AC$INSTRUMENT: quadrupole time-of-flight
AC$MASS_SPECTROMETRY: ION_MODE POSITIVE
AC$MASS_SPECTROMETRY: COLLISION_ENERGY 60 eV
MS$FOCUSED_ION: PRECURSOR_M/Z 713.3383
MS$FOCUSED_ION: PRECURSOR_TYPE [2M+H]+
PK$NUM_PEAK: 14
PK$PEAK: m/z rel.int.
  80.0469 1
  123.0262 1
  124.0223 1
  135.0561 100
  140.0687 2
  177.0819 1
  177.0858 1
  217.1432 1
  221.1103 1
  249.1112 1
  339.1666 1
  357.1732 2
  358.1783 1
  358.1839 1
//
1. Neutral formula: C19H21FN4O2
2. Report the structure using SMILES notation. C(=O)(c1ccc(F)cc1)N1CCCN(C(=O)c2cnn3c2CCC3)CC1
